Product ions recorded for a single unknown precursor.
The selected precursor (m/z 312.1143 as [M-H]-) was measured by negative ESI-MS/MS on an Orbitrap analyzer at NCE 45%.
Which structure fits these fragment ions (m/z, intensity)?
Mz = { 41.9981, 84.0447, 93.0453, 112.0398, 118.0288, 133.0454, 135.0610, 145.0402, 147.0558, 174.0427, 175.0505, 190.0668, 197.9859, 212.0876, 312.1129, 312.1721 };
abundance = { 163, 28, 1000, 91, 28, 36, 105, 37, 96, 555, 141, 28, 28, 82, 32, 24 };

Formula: C17H16FN3O2
Smiles: CN1C(=O)CC(C(=O)Nc2ccncc2)C1c1ccc(F)cc1
